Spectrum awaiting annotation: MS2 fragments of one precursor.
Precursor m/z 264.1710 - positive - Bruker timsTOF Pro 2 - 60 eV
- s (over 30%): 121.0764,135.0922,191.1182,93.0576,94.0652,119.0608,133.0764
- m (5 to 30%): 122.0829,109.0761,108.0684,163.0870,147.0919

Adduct [M+H]+ -> M = 264.1710 - 1.0073 = 263.1637 Da
Filtering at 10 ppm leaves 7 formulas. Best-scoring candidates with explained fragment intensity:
C7H21N9S -1.3 ppm, 29%
C14H21N3O2 +1.3 ppm, 95%
C11H22FN3O3 -3.0 ppm, 0%
C9H22ClN7 +4.6 ppm, 13%
C7H18FN9O +7.2 ppm, 67%
C14H21N3O2 accounts for the largest share of fragment intensity and is selected (+1.3 ppm, RDBE 6).
Assign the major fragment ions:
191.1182 C11H15N2O+, loss of C3H7NO
135.0922 C8H11N2+, loss of C6H11NO2
121.0764 C7H9N2+, loss of C7H13NO2
94.0652 C6H8N+, loss of C8H14N2O2
93.0576 C6H7N+, loss of C8H15N2O2
All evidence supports C14H21N3O2 with the connectivity CNC(=O)CC1(O)CCCN(c2ccncc2C)C1.
